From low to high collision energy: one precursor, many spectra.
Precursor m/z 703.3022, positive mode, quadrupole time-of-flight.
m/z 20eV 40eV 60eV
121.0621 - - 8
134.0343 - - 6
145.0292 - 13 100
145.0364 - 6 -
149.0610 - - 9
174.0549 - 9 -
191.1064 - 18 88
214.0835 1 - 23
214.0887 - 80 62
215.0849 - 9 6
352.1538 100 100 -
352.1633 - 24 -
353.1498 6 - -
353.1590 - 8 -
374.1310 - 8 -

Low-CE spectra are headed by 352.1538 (C21H22NO4+); high-CE spectra are headed by 145.0292 (C9H5O2+).
{"adduct": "[2M+H]+", "fragments": "352.1538 C21H22NO4+; 214.0887 C13H12NO2+; 191.1064 C12H15O2+; 145.0292 C9H5O2+", "formula": "C21H21NO4", "smiles": "COc1ccc(OC)c(C2CCCN2C(=O)c2cc3ccccc3o2)c1"}
